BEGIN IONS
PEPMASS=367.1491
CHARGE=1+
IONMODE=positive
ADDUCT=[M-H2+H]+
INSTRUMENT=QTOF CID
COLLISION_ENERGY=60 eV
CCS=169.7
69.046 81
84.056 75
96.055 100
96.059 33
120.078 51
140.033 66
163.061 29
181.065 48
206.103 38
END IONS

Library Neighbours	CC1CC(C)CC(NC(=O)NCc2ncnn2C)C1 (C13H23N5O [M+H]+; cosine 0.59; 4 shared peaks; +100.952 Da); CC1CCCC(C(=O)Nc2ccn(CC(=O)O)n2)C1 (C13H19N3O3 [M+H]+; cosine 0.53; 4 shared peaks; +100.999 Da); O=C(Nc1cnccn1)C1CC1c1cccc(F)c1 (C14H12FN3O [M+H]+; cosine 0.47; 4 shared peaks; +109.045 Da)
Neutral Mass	368.1572
Formula	C16H19F3N6O
Precursor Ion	C16H18F3N6O+
Fragments	96.055 C4H6N3+; 84.056 C3H6N3+; 69.046 C3H5N2+
Smiles	c1c(N2CCN(C(=O)NCc3ncn(C)n3)CC2)cccc1C(F)(F)F
Name	N-[(1-methyl-1H-1,2,4-triazol-3-yl)methyl]-4-[3-(trifluoromethyl)phenyl]piperazine-1-carboxamide
